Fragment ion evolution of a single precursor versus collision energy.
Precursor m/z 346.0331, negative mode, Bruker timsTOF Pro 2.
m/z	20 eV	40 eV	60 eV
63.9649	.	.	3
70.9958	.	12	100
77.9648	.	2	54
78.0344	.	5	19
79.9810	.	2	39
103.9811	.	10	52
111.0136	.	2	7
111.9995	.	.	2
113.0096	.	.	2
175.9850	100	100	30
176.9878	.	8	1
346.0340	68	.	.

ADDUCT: [M-H]-
FRAGMENTS: 175.9850 C5H6NO2S2-; 79.9810 H2NO2S-; 77.9648 NO2S-
FORMULA: C15H13N3O3S2
SMILES: Cc1cc(S(N)(=O)=O)sc1C(=O)Nc1ccc2ncccc2c1
